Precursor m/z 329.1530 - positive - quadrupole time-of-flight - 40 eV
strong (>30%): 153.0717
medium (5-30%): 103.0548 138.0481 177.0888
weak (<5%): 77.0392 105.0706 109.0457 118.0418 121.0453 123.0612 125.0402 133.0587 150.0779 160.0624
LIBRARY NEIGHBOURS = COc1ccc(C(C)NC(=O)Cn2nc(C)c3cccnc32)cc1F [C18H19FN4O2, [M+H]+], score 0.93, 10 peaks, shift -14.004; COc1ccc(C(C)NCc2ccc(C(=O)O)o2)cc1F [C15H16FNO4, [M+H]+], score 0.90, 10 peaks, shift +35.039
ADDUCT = [M+H]+
CANDIDATE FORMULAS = C23H20O2 (-1.8 ppm), C13H26FO6P (+1.9 ppm), C16H17FN6O (+2.9 ppm), C14H27F2O2PS (+6.0 ppm), C15H21FN2O5 (+6.9 ppm); 49 CHNOPSFCl formulas within 10 ppm
FORMULA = C16H17FN6O
DIAGNOSTIC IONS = 109.0457 = fluorobenzyl
SMILES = COc1ccc(C(C)Nc2ncnc(-n3cccn3)c2N)cc1F
